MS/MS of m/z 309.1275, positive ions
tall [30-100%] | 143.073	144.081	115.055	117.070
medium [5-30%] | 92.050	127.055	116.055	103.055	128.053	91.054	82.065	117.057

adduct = [M+H]+
neutral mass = 308.1195
candidate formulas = C15H20N2O3S (+2.5 ppm), C7H16F4N6O3 (-5.8 ppm), C10H18F2N6OS (-9.3 ppm); 41 CHNOPSFCl formulas within 10 ppm
formula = C15H20N2O3S
precursor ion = C15H21N2O3S+
fragments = 144.081 C10H10N+, 143.073 C10H9N+, 115.055 C9H7+
smiles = CC#CCNc1cccc(S(=O)(=O)N2CCC(O)CC2)c1
instrument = Bruker timsTOF Pro 2
collision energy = 40 eV
ccs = 172.6
